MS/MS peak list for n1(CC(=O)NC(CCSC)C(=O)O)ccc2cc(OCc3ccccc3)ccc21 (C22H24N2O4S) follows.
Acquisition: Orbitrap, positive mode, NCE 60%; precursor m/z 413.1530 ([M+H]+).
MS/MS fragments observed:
[65.0382,3]
[91.0538,100]
[117.0569,4]
[145.0519,8]
[146.0597,4]
[158.0597,2]
[208.1120,3]
[236.1069,13]
